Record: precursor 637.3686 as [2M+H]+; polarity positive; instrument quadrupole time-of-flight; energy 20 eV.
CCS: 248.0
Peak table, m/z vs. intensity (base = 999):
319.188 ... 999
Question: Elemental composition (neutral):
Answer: C15H22N6O2
Question: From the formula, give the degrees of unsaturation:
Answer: 8
